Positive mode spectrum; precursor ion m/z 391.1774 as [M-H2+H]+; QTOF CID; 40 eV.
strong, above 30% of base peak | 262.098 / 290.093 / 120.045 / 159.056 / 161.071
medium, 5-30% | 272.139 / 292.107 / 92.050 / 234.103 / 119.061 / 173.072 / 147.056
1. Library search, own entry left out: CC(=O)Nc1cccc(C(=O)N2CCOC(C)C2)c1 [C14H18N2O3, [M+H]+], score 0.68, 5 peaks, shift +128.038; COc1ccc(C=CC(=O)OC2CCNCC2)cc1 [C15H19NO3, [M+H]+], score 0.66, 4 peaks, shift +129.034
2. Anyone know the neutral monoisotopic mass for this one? 392.1848
3. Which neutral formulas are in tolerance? C10H27F2N8O4P (-0.8 ppm), C22H24N4O3 (+2.4 ppm), C18H29FO8 (+2.9 ppm); 91 CHNOPSFCl formulas within 10 ppm
4. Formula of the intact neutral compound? C22H24N4O3
5. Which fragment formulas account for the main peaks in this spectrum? 290.093 C17H12N3O2+, 262.098 C16H12N3O+, 120.045 C7H6NO+
6. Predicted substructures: amide; aniline nitrogen; benzene ring; pyridine; pyrimidine
7. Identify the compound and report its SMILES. C(NC(=O)c1ccccc1NCc1cc(=O)n2cc(C)ccc2n1)C1CCCO1
